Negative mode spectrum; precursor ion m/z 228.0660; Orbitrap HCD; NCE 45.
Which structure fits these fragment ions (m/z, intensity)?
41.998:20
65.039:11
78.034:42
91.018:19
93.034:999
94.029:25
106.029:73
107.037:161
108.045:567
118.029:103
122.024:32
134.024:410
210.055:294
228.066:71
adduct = [M-H]-
neutral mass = 229.0739
precursor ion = C13H10NO3-
fragments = 134.024 C7H4NO2-; 108.045 C6H6NO-; 93.034 C6H5O-
diagnostic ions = 41.998 = cyanate
formula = C13H11NO3
rdbe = 9
class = Benzenoids > Benzene and substituted derivatives > Anilides
groups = amide; phenol; benzene ring
name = osalmid
smiles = O=C(Nc1ccc(O)cc1)c1ccccc1O
